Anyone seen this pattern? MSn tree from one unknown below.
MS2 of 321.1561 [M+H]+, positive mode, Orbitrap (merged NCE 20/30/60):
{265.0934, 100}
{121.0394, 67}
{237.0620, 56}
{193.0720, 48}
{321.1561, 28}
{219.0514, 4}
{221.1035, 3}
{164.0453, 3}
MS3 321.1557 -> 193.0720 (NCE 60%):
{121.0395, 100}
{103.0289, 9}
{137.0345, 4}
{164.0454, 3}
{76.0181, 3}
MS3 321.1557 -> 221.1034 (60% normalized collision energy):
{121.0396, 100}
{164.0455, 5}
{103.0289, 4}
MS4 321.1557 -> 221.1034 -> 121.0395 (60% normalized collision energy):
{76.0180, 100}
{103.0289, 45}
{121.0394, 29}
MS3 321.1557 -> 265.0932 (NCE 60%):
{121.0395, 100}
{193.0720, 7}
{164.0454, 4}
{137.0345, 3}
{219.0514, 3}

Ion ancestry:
C15H21N4O4+ -(C7H12O2)-> C8H9N4O2+
C15H21N4O4+ -(C5H8O2)-> C10H13N4O2+
C15H21N4O4+ -(C4H8)-> C11H13N4O4+
- What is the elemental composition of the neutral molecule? C15H20N4O4
- Best-matching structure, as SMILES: CCOc1ccc(-c2noc(CNC(=O)OC(C)(C)C)n2)cn1
